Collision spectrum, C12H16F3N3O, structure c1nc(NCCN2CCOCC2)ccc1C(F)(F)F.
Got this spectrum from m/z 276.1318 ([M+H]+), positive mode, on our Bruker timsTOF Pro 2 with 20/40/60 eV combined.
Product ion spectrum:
1) [114.092,30]
2) [126.015,48]
3) [146.022,137]
4) [162.053,57]
5) [163.049,37]
6) [189.065,1000]
7) [276.133,132]
CCS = 158.0
